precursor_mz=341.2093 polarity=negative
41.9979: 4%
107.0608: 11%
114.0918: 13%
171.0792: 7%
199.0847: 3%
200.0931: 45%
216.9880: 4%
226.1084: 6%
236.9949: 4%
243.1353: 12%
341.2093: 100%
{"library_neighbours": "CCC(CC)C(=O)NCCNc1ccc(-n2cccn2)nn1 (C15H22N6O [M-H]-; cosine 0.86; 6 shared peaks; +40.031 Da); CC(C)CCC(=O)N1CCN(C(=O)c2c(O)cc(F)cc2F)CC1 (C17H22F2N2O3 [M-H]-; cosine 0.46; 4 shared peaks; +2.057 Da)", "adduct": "[M-H]-", "formula": "C18H26N6O", "groups": "amide; pyridine", "smiles": "c1cc(C)nc(Nc2ccc(NCCNC(=O)C(CC)CC)nn2)c1", "instrument": "Orbitrap ID-X", "collision_energy": "merged NCE 20/45/60"}
